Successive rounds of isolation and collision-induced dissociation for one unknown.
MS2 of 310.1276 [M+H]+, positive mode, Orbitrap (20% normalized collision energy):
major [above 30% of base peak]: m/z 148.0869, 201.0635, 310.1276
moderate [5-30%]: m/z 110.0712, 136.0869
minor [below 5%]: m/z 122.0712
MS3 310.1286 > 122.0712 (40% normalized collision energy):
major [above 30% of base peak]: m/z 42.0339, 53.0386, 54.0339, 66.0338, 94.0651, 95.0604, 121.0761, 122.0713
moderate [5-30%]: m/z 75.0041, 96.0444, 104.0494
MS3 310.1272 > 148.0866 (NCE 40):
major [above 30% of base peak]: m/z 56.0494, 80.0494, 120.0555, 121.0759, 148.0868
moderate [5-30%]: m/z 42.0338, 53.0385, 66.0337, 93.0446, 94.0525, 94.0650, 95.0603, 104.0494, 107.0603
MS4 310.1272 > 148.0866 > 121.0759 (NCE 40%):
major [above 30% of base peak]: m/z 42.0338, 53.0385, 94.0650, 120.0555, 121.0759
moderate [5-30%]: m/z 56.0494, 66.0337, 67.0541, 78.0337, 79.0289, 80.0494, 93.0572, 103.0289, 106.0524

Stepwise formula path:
C14H15F3N5+ -(C8H7F3N2)-> C6H8N3+
C14H15F3N5+ -(C6H5F3N2)-> C8H10N3+ -(CHN)-> C7H9N2+
Formula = C14H14F3N5
Smiles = c1(N2CC(Nc3cc(C)ncn3)C2)cc(C(F)(F)F)ccn1
